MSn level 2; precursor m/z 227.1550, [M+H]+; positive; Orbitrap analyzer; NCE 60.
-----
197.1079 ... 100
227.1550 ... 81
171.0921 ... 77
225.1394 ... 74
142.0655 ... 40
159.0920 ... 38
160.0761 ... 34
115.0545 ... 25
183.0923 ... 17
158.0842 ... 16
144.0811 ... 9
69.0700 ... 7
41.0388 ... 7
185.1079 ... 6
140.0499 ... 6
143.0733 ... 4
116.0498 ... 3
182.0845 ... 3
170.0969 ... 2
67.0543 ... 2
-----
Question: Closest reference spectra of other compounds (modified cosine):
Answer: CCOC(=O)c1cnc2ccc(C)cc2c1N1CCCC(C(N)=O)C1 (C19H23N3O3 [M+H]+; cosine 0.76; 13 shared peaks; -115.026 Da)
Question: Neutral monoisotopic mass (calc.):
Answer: 226.1470
Question: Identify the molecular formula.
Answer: C15H18N2
Question: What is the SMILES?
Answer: Cc1cc(N2CCCCC2)nc2ccccc12
